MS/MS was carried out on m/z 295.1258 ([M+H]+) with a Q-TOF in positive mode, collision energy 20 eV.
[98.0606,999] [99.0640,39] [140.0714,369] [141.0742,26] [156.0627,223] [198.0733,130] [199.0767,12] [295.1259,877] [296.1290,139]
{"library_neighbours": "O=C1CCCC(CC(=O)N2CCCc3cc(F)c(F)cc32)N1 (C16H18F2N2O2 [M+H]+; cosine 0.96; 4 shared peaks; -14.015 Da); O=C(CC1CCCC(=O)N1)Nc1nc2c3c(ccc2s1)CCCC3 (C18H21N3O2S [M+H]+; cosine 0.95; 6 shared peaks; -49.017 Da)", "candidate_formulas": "C15H16F2N2O2 (+1.8 ppm), C12H23ClN2O2S (+5.6 ppm), C18H15FN2O (+5.7 ppm); 30 CHNOPSFCl formulas within 10 ppm", "formula": "C15H16F2N2O2", "fragments": "198.0733 C10H10F2NO+, 156.0627 C8H8F2N+, 140.0714 C7H10NO2+, 98.0606 C5H8NO+", "smiles": "O=C1CCCC(CC(=O)N2CCc3c(F)cc(F)cc32)N1"}
